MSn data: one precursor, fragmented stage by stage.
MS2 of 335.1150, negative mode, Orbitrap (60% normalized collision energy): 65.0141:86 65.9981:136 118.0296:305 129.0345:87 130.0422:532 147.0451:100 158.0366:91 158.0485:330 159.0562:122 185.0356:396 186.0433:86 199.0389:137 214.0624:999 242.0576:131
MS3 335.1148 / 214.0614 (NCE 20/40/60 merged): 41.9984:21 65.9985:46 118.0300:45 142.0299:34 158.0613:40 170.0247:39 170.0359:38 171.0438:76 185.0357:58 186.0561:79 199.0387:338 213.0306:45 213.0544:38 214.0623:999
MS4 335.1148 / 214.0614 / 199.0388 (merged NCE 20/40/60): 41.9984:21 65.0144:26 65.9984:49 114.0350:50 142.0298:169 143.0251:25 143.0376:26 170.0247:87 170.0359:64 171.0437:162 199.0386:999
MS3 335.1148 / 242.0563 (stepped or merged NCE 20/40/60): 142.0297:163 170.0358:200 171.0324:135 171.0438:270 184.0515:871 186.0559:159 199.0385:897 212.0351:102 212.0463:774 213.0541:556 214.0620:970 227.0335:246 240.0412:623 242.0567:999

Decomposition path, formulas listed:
C18H15N4O3-, minus C7H7NO gives C11H8N3O2-, minus CH3 gives C10H5N3O2-
C18H15N4O3-, minus C6H7N gives C12H8N3O3-
1. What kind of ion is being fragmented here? [M-H]-
2. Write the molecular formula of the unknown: C18H16N4O3
3. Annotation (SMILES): CN(Cc1ccncc1)C(=O)c1cn[nH]c1-c1ccc2c(c1)OCO2
